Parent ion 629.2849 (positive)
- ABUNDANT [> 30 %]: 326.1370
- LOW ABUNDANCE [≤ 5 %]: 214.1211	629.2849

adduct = [2M+Na]+
formula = C17H21NO4
precursor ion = C34H42N2NaO8+
rdbe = 8
smiles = O=C(O)C1CC1C(=O)NCC1(c2ccccc2)CCOCC1
instrument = Bruker timsTOF Pro 2
collision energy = 20/40/60 eV combined
ccs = 240.1
